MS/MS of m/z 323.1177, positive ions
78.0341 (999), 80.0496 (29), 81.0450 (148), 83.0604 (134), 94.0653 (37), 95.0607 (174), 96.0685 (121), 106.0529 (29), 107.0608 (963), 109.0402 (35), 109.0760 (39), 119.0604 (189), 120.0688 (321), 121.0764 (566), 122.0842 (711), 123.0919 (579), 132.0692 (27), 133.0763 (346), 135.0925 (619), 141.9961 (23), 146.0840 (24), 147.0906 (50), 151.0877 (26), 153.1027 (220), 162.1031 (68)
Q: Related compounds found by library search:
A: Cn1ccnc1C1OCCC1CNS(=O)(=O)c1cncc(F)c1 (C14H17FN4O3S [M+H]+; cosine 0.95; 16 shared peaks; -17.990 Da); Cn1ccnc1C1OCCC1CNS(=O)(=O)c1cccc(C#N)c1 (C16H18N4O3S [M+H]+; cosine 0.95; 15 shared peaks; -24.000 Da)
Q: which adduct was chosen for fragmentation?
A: [M+H]+
Q: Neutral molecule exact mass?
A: 322.1100
Q: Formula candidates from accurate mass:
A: C14H18N4O3S (+1.4 ppm), C11H19FN4O4S (-2.1 ppm), C19H15FN2O2 (-4.1 ppm), C10H17F2N6O2P (-4.5 ppm), C18H20ClFO2 (-9.8 ppm); 61 CHNOPSFCl formulas within 10 ppm
Q: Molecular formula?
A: C14H18N4O3S
Q: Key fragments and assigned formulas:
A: 135.0925 C8H11N2+; 133.0763 C8H9N2+; 123.0919 C7H11N2+; 122.0842 C7H10N2+; 121.0764 C7H9N2+; 120.0688 C7H8N2+; 107.0608 C6H7N2+; 78.0341 C5H4N+
Q: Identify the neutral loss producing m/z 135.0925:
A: C6H8N2O3S
Q: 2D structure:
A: Cn1ccnc1C1OCCC1CNS(=O)(=O)c1cccnc1
Q: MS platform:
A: Bruker timsTOF Pro 2
Q: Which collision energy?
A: 60 eV
Q: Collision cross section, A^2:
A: 168.9
